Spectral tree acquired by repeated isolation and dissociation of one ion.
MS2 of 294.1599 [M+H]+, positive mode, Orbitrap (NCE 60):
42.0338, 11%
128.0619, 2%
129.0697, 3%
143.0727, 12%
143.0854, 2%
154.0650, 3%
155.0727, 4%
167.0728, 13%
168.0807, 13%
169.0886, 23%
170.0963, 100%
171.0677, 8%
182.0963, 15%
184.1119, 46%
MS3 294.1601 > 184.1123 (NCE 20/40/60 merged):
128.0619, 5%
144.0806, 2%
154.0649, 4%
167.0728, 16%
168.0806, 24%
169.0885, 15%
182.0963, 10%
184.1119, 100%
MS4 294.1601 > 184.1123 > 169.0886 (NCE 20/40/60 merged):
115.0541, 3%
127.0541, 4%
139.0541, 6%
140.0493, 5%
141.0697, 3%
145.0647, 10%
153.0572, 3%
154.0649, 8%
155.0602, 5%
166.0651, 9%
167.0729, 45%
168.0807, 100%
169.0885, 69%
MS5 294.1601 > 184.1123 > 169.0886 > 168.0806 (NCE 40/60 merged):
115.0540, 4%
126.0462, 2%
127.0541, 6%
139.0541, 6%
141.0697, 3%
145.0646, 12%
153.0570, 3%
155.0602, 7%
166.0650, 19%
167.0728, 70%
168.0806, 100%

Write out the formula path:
C18H20N3O+ -(C5H6N2O)-> C13H14N+ -(CH3)-> C12H11N+ -(H)-> C12H10N+
Which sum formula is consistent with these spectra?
C18H19N3O
Tentative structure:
Cc1nccn1CC1CCc2c(c3ccccc3n2C)C1=O
Common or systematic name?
ondansetron
